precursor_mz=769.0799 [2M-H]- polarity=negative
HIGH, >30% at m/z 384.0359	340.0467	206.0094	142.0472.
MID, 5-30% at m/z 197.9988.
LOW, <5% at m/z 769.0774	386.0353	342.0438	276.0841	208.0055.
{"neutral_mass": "385.0432", "formula": "C16H13F2NO6S", "fragments": "384.0359 C16H12F2NO6S-; 206.0094 C7H6F2NO2S-; 142.0472 C7H6F2N-", "groups": "carboxylic acid; aniline nitrogen; sulfonamide; benzene ring; aryl fluoride", "smiles": "CN(c1ccc(F)c(F)c1)S(=O)(=O)c1cc2c(c(C(=O)O)c1)OCCO2", "instrument": "Bruker timsTOF Pro 2", "collision_energy": "20/40/60 eV combined", "ccs": "245.0"}
